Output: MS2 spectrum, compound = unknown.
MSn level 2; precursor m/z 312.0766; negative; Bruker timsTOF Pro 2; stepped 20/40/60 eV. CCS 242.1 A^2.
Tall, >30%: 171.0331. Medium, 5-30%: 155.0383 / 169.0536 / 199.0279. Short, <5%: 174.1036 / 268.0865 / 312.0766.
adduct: [M-H]-
formula: C13H16ClN3O4
smiles: CC(C)c1ncc(Cl)c(C(=O)N2CCOCC2C(=O)O)n1
